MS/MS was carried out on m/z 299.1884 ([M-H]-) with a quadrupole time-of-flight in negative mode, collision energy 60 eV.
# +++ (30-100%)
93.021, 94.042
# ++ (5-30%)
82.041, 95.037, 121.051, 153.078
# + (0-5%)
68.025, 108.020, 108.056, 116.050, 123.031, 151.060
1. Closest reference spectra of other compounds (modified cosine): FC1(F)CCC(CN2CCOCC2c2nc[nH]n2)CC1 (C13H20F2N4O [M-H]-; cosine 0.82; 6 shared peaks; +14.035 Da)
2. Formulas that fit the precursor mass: C9H26ClFN8 (+1.3 ppm), C17H24N4O (+2.2 ppm), C15H29N2O2P (-3.3 ppm), C14H28N4OS (-9.0 ppm); 11 CHNOPSFCl formulas within 10 ppm
3. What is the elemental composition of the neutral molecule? C17H24N4O
4. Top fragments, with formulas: 153.078 C6H9N4O-, 123.031 C4H3N4O-, 121.051 C5H5N4-, 95.037 C3H3N4-, 94.042 C4H4N3-, 93.021 C3HN4-, 82.041 C3H4N3-, 68.025 C2H2N3-
5. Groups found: tertiary amine; benzene ring; morpholine
6. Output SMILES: CC(C)Cc1ccccc1CN1CCOCC1c1nc[nH]n1
7. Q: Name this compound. 4-{[2-(2-methylpropyl)phenyl]methyl}-3-(1H-1,2,4-triazol-3-yl)morpholine
